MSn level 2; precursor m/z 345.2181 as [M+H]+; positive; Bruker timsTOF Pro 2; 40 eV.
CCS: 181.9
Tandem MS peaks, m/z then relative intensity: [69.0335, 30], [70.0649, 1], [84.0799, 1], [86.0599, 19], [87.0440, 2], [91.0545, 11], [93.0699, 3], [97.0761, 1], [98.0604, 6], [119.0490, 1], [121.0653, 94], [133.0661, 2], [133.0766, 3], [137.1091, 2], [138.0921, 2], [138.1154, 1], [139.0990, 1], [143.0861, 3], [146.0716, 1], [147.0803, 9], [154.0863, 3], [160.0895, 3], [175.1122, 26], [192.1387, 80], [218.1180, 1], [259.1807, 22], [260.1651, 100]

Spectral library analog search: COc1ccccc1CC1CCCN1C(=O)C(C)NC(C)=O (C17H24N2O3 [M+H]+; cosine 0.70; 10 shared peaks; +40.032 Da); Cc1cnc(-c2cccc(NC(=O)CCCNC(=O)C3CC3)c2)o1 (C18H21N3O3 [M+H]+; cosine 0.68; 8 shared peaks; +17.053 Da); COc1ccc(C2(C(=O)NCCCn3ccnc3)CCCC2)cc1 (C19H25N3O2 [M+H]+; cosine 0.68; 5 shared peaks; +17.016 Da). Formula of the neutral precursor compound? C20H28N2O3. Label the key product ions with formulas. 260.1651 C16H22NO2+; 192.1387 C12H18NO+; 121.0653 C8H9O+. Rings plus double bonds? 8. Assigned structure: COc1ccccc1CC1CCCN1C(=O)CCCNC(=O)C1CC1. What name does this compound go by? N-(4-{2-[(2-methoxyphenyl)methyl]pyrrolidin-1-yl}-4-oxobutyl)cyclopropanecarboxamide.
